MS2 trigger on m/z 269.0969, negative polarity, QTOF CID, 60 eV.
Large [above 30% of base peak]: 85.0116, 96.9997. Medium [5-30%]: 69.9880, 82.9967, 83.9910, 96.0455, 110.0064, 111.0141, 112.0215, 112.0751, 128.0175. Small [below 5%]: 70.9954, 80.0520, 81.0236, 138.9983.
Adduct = [M-H]-
Neutral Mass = 270.1038
Candidate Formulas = C12H18N2O3S (+1.3 ppm), C12H16ClFN4 (-2.1 ppm), C17H15FO2 (-5.3 ppm), C9H16F2N2O5 (+5.4 ppm), C14H16F2O3 (-9.5 ppm); 28 CHNOPSFCl formulas within 10 ppm
Formula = C12H18N2O3S
Groups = carboxylic acid, amide, thiazole
Smiles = CC(C)(CCC(=O)O)NC(=O)CCc1cscn1
